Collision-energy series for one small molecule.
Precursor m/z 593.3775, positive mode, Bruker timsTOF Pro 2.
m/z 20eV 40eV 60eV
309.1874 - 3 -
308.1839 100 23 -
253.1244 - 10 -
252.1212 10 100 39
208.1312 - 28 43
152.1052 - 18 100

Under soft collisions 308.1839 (C15H27NNaO4+) leads; under hard collisions 152.1052 (C7H15NNaO+) leads.
Ionized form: [2M+Na]+. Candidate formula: C15H27NO4. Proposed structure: CC(C)(C)OC(=O)C(C)C(=O)N1CCC(C)C(OC)C1. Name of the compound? tert-butyl 3-(3-methoxy-4-methylpiperidin-1-yl)-2-methyl-3-oxopropanoate.
